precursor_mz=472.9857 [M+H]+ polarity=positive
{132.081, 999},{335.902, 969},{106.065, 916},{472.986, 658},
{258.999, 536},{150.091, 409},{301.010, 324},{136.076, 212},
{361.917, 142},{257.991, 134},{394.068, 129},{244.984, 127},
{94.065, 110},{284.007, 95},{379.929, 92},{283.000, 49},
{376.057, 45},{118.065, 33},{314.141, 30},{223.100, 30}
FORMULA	C21H18Br2N2O
FRAGMENTS	361.917 C15H10Br2N+; 335.902 C13H8Br2N+; 301.010 C15H12BrNO+; 258.999 C13H10BrN+; 150.091 C9H12NO+; 136.076 C8H10NO+; 132.081 C9H10N+; 106.065 C7H8N+
CLASS	Benzenoids > Benzene and substituted derivatives > Biphenyls and derivatives
NAME	P7C3
SMILES	OC(CNc1ccccc1)Cn1c2ccc(Br)cc2c2cc(Br)ccc21
INSTRUMENT	Orbitrap ID-X
COLLISION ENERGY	NCE 20%
